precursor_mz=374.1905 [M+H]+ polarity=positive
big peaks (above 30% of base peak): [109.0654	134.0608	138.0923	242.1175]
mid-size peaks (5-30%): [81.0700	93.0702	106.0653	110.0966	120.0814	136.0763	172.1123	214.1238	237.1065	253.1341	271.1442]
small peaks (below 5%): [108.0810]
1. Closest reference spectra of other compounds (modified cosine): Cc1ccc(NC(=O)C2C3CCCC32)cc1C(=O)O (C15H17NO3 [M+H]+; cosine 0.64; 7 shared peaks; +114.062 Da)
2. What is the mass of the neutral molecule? 373.1824
3. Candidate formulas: C12H29ClFN7OS (+1.4 ppm), C20H27N3O2S (+2.2 ppm), C17H31ClF3NS (+3.9 ppm), C13H30ClFN5O2P (+6.0 ppm), C16H23N9S (+9.4 ppm); 68 CHNOPSFCl formulas within 10 ppm
4. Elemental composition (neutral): C20H27N3O2S
5. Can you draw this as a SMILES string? Cc1c(NC(=O)C2CC23CCNCC3)cccc1C(=O)N1CCSCC1
6. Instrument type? Bruker timsTOF Pro 2
7. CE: 40 eV
8. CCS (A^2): 188.0
